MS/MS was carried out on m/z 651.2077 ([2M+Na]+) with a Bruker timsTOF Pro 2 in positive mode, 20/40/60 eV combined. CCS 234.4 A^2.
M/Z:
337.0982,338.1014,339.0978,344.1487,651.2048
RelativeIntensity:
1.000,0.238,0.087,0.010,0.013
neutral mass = 314.1089
formula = C17H18N2O2S
precursor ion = C34H36N4NaO4S2+
fragments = 337.0982 C17H18N2NaO2S+
